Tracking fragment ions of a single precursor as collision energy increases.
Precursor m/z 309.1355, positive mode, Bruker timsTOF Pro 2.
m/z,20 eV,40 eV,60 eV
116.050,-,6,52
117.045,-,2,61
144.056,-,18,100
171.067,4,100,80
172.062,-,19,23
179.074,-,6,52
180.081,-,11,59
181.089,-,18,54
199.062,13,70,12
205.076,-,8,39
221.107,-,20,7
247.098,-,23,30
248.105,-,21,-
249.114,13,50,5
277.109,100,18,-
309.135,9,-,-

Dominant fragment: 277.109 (C16H13N4O+) at low energy, 144.056 (C8H6N3+) at high energy.
adduct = [M+H]+
fragments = 277.109 C16H13N4O+; 249.114 C15H13N4+; 247.098 C15H11N4+; 199.062 C10H7N4O+; 181.089 C13H11N+; 180.081 C13H10N+; 179.074 C13H9N+; 171.067 C9H7N4+
formula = C17H16N4O2
smiles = COC(C(=O)Nc1cccc(-c2nnc[nH]2)c1)c1ccccc1
